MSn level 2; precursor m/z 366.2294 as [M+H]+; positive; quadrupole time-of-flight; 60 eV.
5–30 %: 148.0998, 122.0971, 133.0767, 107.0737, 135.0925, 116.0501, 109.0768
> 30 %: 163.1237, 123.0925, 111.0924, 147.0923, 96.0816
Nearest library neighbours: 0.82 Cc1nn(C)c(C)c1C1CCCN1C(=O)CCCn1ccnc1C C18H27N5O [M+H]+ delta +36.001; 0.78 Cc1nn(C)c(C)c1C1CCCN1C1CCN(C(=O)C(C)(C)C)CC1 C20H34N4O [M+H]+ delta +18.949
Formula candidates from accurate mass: C18H36FNOS2 (-0.3 ppm), C21H27N5O (+1.5 ppm), C16H33FN3O3P (-6.1 ppm), C18H31N5OS (-7.7 ppm), C19H37Cl2NO (-8.5 ppm); 24 CHNOPSFCl formulas within 10 ppm
MolecularFormula: C21H27N5O
Structural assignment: Cc1c(C2CCCN2C(C)c2nc(-c3ccccc3C)no2)c(C)nn1C
Proposed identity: 3-(2-methylphenyl)-5-{1-[2-(1,3,5-trimethyl-1H-pyrazol-4-yl)pyrrolidin-1-yl]ethyl}-1,2,4-oxadiazole
